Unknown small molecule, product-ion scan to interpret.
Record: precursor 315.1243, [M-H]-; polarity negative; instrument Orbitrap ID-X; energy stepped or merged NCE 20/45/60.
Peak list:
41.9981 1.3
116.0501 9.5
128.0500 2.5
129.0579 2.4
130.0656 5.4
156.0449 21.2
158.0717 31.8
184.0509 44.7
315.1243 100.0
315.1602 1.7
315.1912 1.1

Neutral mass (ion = [M-H]-): 315.1243 + 1.0073 = 316.1316 Da.
Within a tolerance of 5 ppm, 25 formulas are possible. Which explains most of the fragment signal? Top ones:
C9H14F2N10O -1.4 ppm, 100%
C19H16N4O -2.6 ppm, 100%
C11H18ClFN8 -3.5 ppm, 99%
Rather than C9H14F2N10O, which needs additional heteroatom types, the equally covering C19H16N4O is selected (-2.6 ppm, RDBE 14).
The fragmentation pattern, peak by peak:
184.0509 C10H6N3O-, loss of C9H9N
158.0717 C9H8N3-, loss of C10H7NO
156.0449 C10H6NO-, loss of C9H9N3
130.0656 C9H8N-, loss of C10H7N3O
116.0501 C8H6N-, loss of C11H9N3O
Substructures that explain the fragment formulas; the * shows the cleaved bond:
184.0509 *C(=O)Nc1ccc(-c2ccn[nH]2)cc1
158.0717 *Nc1ccc(-c2ccn[nH]2)cc1
156.0449 *C(=O)Cn1ccc2ccccc21
130.0656 *Cn1ccc2ccccc21
The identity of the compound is O=C(Cn1ccc2ccccc21)Nc1ccc(-c2ccn[nH]2)cc1, formula C19H16N4O.
